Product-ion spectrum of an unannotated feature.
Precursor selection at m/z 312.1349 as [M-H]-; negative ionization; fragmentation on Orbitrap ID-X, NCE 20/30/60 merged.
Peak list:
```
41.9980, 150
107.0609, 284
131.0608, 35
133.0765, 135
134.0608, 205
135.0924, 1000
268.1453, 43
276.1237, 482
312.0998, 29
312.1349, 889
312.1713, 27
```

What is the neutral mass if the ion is [M-H]-? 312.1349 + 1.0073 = 313.1422 Da.
Mass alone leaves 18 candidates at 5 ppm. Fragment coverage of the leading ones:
C12H20ClN7O +1.2 ppm, 77%
C17H19N3O3 -1.5 ppm, 79%
C11H20N7O2P +1.8 ppm, 77%
C10H16FN9O2 +3.4 ppm, 77%
C10H19N9OS -3.7 ppm, 77%
The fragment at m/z 268.1453 argues against C12H20ClN7O, since only C17H19N3O3 gives a fit, namely C16H18N3O-.
C17H19N3O3 accounts for the largest share of fragment intensity and is selected (-1.5 ppm, RDBE 10).
Formulas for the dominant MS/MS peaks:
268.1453 C16H18N3O-, loss of carbon dioxide (CO2)
135.0924 C8H11N2-, loss of C9H7NO3
134.0608 C8H8NO-, loss of C9H10N2O2
133.0765 C8H9N2-, loss of C9H9NO3
131.0608 C8H7N2-, loss of C9H11NO3
107.0609 C6H7N2-, loss of C11H11NO3
41.9980 CNO-, loss of C16H18N2O2; cyanate
Verdict: N(Cc1ccc(C(=O)O)cc1)C(=O)Cc1cn2c(n1)CCCC2 (formula C17H19N3O3).
